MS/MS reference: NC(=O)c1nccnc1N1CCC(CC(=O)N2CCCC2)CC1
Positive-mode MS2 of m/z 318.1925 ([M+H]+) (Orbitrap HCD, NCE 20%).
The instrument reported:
Big peaks [above 30% of base peak]: 180.138 [C11H18NO+] 301.166 [C16H21N4O2+] 318.193 [C16H24N5O2+] | Mid-size peaks [5-30%]: 188.082 [C10H10N3O+] 283.156 [C16H19N4O+] | Small peaks [below 5%]: 72.081 [C4H10N+] 98.060 [C5H8NO+] 151.061 [C6H7N4O+] 166.123 [C10H16NO+] 168.138 [C10H18NO+] 230.093 [C12H12N3O2+] 247.119 [C12H15N4O2+]
